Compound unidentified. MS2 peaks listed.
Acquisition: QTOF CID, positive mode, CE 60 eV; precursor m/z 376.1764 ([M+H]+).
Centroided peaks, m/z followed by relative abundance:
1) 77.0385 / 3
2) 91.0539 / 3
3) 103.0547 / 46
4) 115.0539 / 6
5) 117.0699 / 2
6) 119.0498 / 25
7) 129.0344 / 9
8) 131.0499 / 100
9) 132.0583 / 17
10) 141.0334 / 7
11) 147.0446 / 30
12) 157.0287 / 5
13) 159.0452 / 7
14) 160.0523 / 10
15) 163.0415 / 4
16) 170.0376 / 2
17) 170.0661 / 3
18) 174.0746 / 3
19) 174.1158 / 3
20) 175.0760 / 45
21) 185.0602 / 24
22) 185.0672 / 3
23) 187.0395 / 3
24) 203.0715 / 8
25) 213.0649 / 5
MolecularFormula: C20H25NO6
Structural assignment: O=C(O)CCN(C(=O)C1CC1c1ccc2c(c1)OCCO2)C1CCOCC1
